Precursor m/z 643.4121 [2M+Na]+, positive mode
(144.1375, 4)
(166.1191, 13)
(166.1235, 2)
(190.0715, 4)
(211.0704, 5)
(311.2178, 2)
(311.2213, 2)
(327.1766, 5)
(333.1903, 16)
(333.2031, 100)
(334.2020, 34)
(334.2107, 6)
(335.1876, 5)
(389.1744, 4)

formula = C14H26N6O2
fragments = 211.0704 C8H8N6Na+, 190.0715 C8H8N5O+, 144.1375 C8H18NO+
groups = alcohol; urea; pyrrolidine
smiles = CN(C)c1nnc(CNC(=O)N2CCCC2(C)CCCO)[nH]1
instrument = Bruker timsTOF Pro 2
collision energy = 40 eV
ccs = 245.6
